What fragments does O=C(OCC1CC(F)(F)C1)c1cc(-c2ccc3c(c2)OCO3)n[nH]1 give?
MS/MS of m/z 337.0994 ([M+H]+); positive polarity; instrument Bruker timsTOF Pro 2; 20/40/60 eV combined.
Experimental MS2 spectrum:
215.0457 100 C11H7N2O3+
160.0396 34
233.0563 6 C11H9N2O4+
104.0499 4
101.0391 4
129.0352 3
337.0999 3 C16H15F2N2O4+
157.0295 3
130.0308 3
159.0446 2
187.0506 2 C10H7N2O2+
77.0391 2 C6H5+
Ion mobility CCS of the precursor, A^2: 178.6
